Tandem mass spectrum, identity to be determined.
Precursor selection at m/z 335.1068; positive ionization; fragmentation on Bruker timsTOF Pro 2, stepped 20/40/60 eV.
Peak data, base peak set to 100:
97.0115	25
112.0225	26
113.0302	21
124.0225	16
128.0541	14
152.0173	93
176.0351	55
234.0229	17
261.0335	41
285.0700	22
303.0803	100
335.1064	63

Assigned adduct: [M+H]+. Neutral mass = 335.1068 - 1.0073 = 334.0995 Da.
Even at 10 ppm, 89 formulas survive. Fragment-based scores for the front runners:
C9H18N8O2S2 +0.3 ppm, 62%
C13H19FN2O5S -1.0 ppm, 51%
C16H18N2O4S +2.4 ppm, 100%
C14H20F2N2OS2 +3.0 ppm, 95%
C11H25Cl2N2O3P +4.6 ppm, 63%
Result: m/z 285.0700 explained (C15H13N2O2S+, C16H18N2O4S); not explained (C14H20F2N2OS2).
Preferred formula C16H18N2O4S -- +2.4 ppm, RDBE 9, strongest fragment support.
Here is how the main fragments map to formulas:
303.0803 C15H15N2O3S+, loss of methanol (CH4O)
261.0335 C12H9N2O3S+, loss of C4H10O
176.0351 C9H6NO3+, loss of C7H13NOS
152.0173 C7H6NOS+, loss of C9H13NO3
112.0225 C5H6NS+, loss of C11H13NO4
Observed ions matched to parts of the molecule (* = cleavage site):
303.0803 *Cc1cc(NC(=O)c2scnc2C(C)C)cc(C(=O)O)c1
261.0335 *Cc1cc(NC(=O)c2scnc2*)cc(C(=O)O)c1
176.0351 *Cc1cc(NC(*)=O)cc(C(=O)O)c1
152.0173 *C(=O)c1scnc1C(C)C
Everything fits 3-(methoxymethyl)-5-[4-(propan-2-yl)-1,3-thiazole-5-amido]benzoic acid, C16H18N2O4S, SMILES COCc1cc(NC(=O)c2scnc2C(C)C)cc(C(=O)O)c1.
